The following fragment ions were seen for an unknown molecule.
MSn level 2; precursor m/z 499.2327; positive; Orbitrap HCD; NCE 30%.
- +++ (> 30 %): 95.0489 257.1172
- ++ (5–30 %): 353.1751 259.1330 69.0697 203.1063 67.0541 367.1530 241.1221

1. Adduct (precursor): [M+H]+
2. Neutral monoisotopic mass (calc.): 498.2254
3. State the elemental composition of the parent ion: C28H35O8+
4. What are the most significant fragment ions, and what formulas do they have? 353.1751 C22H25O4+; 257.1172 C16H17O3+; 95.0489 C6H7O+
5. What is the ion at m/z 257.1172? C16H17O3+
6. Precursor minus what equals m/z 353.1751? C6H10O4
7. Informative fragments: 69.0697 = prenyl cation
8. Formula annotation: C28H34O8
9. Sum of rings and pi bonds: 12
10. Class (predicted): Organoheterocyclic compounds / Dihydrofurans
11. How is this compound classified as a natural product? Polyketides / Aromatic polyketides / Sorbicilinoids
12. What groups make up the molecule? lactone; ketone; alcohol
13. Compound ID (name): Dihydrotrichotetronine
14. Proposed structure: CC=CC=CC(O)=C1C(=O)C2(C)C(=O)C(C)(O)C1C(C1(C)OC(=O)C(C)=C1O)C2C(=O)CCC=CC
15. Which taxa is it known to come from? Trichoderma citrinoviride
